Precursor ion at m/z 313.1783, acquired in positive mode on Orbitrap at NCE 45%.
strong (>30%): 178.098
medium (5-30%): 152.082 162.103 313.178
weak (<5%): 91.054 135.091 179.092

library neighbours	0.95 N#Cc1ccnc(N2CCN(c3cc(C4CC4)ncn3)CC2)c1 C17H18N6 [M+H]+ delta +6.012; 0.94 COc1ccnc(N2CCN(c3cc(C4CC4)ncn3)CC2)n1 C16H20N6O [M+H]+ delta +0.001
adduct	[M+H]+
candidate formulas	C15H25ClN4O (-2.1 ppm), C12H28N2O5S (-2.8 ppm), C16H20N6O (+3.7 ppm), C12H25FN2O6 (+4.4 ppm); 15 CHNOPSFCl formulas within 5 ppm
formula	C16H20N6O
smiles	O=C(c1cnccn1)N1CCCCC1c1nncn1CC1CC1
name	2-{2-[4-(CYCLOPROPYLMETHYL)-4H-1,2,4-TRIAZOL-3-YL]PIPERIDINE-1-CARBONYL}PYRAZINE
